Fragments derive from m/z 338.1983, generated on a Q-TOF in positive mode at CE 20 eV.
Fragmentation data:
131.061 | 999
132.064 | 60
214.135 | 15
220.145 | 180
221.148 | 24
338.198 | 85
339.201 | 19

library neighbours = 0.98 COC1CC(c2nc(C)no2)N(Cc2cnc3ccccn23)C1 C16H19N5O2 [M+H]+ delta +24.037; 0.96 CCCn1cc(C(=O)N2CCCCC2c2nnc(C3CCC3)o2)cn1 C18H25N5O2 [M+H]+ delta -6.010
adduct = [M+H]+
candidate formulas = C19H23N5O (+2.3 ppm), C14H29FN3O3P (-6.0 ppm), C16H27N5OS (-7.7 ppm), C13H28ClN5O3 (+8.8 ppm); 22 CHNOPSFCl formulas within 10 ppm
formula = C19H23N5O
name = 2-(5-cyclobutyl-1,3,4-oxadiazol-2-yl)-1-({imidazo[1,2-a]pyridin-3-yl}methyl)piperidine
smiles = c1ccn2c(CN3CCCCC3c3nnc(C4CCC4)o3)cnc2c1
